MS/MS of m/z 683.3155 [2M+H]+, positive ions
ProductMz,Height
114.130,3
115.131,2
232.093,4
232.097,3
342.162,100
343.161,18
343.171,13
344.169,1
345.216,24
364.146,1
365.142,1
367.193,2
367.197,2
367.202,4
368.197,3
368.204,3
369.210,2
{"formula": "C19H20FN3O2", "smiles": "Cc1c(NC(=O)c2ccc(N3CCCC3)c(F)c2)cccc1C(N)=O", "instrument": "Bruker timsTOF Pro 2", "collision_energy": "20 eV", "ccs": "267.0"}
